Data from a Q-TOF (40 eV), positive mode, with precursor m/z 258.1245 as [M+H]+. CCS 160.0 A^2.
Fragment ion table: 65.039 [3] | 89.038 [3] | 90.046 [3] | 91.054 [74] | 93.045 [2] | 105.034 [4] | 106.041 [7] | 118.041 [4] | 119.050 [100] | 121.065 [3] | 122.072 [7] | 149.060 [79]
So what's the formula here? C14H15N3O2. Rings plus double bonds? 9. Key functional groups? ester, methoxy, benzene ring, pyrimidine. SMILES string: c1c(CNc2nccc(C)n2)cccc1C(=O)OC.
